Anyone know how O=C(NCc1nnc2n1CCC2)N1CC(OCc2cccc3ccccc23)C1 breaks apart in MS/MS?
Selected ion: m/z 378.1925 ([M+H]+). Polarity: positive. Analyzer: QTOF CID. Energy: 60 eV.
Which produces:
93.0576 / 3; 115.0547 / 7; 122.0717 / 100 (C6H8N3+); 141.0702 / 34 (C11H9+); 152.0625 / 3 (C12H8+); 155.0863 / 3 (C12H11+); 165.0772 / 30 (C7H9N4O+); 167.0855 / 3 (C13H11+)
